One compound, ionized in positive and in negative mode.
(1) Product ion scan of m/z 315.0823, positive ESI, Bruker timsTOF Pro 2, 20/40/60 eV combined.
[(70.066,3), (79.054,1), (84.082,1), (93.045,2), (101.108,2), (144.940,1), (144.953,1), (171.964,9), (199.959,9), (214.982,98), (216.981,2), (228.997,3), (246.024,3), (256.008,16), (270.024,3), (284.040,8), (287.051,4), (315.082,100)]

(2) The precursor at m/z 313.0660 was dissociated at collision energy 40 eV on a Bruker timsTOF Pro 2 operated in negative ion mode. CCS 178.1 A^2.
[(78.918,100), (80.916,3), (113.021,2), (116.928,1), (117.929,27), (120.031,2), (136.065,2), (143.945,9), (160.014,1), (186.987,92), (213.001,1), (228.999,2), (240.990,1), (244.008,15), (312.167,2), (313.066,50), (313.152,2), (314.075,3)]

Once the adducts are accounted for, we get 314.0750 from 315.0823 as [M+H]+, 314.0733 from 313.0660 as [M-H]-.
Question: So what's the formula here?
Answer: C12H19BrN4O
Question: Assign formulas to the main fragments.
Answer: from the [M+H]+ precursor, 284.040 C11H15BrN3O+, 256.008 C9H11BrN3O+, 214.982 C7H8BrN2O+, 199.959 C6H5BrN2O+, 171.964 C5H5BrN2+
Question: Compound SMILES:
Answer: CC(C)c1n[nH]c(C(=O)N(C)C2CCNC2)c1Br
